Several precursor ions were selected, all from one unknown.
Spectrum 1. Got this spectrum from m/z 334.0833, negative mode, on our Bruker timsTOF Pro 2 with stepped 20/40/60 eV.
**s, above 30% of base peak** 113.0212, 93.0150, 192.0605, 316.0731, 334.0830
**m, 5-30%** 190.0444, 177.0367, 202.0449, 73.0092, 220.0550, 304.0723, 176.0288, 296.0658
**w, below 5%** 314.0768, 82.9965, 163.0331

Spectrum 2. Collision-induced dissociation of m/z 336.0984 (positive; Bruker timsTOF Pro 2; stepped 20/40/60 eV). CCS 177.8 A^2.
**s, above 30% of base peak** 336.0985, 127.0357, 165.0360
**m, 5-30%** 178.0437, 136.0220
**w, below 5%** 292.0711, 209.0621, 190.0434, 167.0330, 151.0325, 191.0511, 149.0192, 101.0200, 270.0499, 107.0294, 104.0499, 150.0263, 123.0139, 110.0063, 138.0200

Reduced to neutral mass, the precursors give 335.0906 from 334.0833 as [M-H]-, 335.0911 from 336.0984 as [M+H]+.
{"formula": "C16H15F2N3OS", "fragments": "from the [M-H]- precursor, 316.0731 C16H12F2N3S-; 192.0605 C9H10N3S-; 190.0444 C9H8N3S-; 113.0212 C6H3F2-; 93.0150 C6H2F-", "smiles": "OCCn1nc(-c2cccs2)cc1NCc1cc(F)ccc1F"}
